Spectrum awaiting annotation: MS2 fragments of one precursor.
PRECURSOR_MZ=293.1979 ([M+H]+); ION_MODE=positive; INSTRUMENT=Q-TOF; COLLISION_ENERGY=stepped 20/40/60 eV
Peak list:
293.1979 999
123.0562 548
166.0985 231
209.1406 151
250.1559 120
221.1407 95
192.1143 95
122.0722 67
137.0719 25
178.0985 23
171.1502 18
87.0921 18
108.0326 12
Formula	C15H24N4O2
Smiles	CCc1cc(C(=O)N2CCN(C3CCOCC3)CC2)[nH]n1
